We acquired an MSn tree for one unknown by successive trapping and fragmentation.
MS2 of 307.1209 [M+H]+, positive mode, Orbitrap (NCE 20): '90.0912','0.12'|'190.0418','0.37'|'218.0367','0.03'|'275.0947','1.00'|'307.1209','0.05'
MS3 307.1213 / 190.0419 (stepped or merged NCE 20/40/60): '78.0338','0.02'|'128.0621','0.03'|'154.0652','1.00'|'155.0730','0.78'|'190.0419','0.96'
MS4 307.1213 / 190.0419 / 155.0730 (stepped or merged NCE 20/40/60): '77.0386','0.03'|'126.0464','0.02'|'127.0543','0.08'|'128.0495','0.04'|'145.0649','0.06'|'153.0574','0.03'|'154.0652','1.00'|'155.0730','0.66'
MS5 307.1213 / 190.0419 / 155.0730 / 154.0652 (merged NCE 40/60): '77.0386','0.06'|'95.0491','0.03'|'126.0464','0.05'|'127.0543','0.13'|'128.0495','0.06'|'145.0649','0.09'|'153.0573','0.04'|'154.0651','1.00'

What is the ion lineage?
C16H20ClN2O2+, minus C5H11NO2 gives C11H9ClN+, minus Cl gives C11H9N+, minus H gives C11H8N+
formula	C16H19ClN2O2
smiles	COCCCNC(=O)Cc1cccn1-c1cccc(Cl)c1
